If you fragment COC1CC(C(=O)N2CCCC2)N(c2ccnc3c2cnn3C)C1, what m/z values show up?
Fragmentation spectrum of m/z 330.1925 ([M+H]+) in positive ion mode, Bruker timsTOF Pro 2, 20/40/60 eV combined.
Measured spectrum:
large [>30%] at m/z 330.193 / 147.080 / 174.091.
medium [5-30%] at m/z 173.083 / 161.083 / 133.064 / 199.098 / 205.109.
small [<5%] at m/z 201.114 / 231.124 / 232.132 / 202.121 / 146.072 / 298.167.
Ion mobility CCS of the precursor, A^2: 177.5
